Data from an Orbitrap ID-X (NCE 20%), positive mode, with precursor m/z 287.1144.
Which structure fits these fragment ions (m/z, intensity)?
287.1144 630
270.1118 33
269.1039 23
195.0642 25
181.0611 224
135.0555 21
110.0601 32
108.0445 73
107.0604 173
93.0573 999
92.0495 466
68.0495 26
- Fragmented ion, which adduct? [M+H]+
- Chemical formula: C14H14N4O3
- Write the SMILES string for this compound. O=C(NOCc1cccnc1)c1cc(=O)[nH]c(C2CC2)n1
